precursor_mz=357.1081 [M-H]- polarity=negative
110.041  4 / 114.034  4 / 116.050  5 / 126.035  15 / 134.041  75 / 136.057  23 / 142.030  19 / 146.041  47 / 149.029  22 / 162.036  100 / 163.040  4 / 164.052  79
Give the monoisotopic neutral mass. 358.1151
Possible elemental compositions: C19H19FN2O2S (+0.7 ppm), C14H19F5N2OS (+4.3 ppm), C12H22ClF2N4O2P (+4.7 ppm), C13H20Cl2N8 (-9.6 ppm); 97 CHNOPSFCl formulas within 10 ppm
Identify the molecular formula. C19H19FN2O2S
Major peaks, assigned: 164.052 C9H7FNO-, 162.036 C9H5FNO-, 149.029 C8H4FNO-, 146.041 C9H5FN-, 142.030 C9H4NO-, 136.057 C8H7FN-, 134.041 C8H5FN-, 126.035 C9H4N-
Elucidated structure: Cc1c(NC(=O)C2CC(=O)Nc3cc(F)ccc32)sc2c1CCCC2
Instrument: Bruker timsTOF Pro 2
Which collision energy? 60 eV
Collision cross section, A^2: 188.9
